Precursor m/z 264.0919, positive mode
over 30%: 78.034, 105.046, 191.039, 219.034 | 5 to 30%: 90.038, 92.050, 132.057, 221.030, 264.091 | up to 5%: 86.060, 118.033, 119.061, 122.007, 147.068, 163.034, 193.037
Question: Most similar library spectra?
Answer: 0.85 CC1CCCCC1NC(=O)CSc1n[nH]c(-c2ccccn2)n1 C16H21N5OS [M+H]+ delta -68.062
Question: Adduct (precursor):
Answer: [M+H]+
Question: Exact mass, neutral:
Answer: 263.0841
Question: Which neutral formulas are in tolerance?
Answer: C11H13N5OS (+2.1 ppm), C5H16Cl2FN7 (+6.8 ppm), C13H14ClN3O (+7.9 ppm), C13H11F2N3O (-9.1 ppm); 19 CHNOPSFCl formulas within 10 ppm
Question: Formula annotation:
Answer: C11H13N5OS
Question: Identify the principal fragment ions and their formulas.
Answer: 219.034 C9H7N4OS+; 191.039 C8H7N4S+; 147.068 C7H7N4+; 90.038 C3H8NS+; 78.034 C5H4N+
Question: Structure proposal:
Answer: n1c(SCC(=O)N(C)C)n[nH]c1-c1ccccn1
Question: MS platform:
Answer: Bruker timsTOF Pro 2
Question: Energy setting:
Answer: stepped 20/40/60 eV
Question: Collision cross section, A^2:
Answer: 157.5
